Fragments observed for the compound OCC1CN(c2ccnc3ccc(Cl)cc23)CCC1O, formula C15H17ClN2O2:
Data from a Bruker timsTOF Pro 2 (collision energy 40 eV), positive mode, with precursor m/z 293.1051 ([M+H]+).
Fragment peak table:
  (293.1065, 100)
  (275.0957, 5)
  (261.0799, 4)
  (235.0644, 9)
  (205.0538, 7)
  (191.0378, 87)
  (179.0380, 17)
  (164.0272, 14)
  (156.0689, 8)
  (155.0613, 2)
CCS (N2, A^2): 165.5
